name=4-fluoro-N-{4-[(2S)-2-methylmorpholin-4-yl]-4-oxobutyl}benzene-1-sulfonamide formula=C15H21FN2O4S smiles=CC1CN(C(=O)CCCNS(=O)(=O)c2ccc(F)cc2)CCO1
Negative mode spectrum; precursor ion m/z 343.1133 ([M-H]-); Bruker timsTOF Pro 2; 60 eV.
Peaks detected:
# ABUNDANT [30-100%]
95.0310 [C6H4F-]; 110.0419; 174.0035 [C6H5FNO2S-]
# LESS ABUNDANT [5-30%]
77.9662 [NO2S-]; 78.9739 [HNO2S-]; 79.9821 [H2NO2S-]; 90.0359; 111.0255; 158.9925 [C6H4FO2S-]
# LOW ABUNDANCE [0-5%]
63.9633 [O2S-]
CCS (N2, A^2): 177.4
